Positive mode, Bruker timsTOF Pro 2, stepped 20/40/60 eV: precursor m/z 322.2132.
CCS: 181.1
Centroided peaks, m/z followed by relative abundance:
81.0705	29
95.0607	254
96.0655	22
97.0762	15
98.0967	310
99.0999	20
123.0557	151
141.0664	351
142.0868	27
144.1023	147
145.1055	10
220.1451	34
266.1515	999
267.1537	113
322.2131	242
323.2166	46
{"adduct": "[M+H]+", "formula": "C17H27N3O3", "smiles": "CC1CCCC(C(=O)OC(C)(C)C)N1C(=O)Cc1ccnn1C"}
